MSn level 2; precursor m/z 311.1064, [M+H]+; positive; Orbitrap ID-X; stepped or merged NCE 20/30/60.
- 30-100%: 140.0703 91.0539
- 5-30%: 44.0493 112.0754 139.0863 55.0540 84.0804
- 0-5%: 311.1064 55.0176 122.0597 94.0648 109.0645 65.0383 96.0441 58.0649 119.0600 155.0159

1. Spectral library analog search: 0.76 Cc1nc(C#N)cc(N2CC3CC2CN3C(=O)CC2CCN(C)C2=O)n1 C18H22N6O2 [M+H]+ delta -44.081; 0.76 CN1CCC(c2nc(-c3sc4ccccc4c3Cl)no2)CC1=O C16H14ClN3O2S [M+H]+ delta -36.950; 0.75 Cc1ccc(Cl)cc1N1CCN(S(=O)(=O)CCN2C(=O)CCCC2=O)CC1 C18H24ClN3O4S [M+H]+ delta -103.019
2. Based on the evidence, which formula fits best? C14H18N2O4S
3. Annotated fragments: 140.0703 C7H10NO2+; 139.0863 C7H11N2O+; 112.0754 C6H10NO+; 91.0539 C7H7+; 44.0493 C2H6N+
4. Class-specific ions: 84.0804 = tetrahydropyridinium (piperidine type)
5. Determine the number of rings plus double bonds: 7
6. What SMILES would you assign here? Cc1ccccc1S(=O)(=O)NC(=O)C1CCN(C)C(=O)C1
